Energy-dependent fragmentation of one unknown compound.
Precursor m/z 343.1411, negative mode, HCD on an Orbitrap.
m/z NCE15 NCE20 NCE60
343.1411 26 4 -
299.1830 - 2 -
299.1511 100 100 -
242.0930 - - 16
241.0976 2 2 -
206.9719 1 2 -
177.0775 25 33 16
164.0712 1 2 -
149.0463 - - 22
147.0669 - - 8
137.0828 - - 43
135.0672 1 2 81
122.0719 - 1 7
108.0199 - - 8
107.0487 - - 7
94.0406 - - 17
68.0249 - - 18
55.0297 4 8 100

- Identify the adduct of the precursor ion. [M-H]-
- Proposed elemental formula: C17H20N4O4
- Can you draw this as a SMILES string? COc1cc(C)c(C(=O)N2CCCC2c2nncn2C)cc1C(=O)O
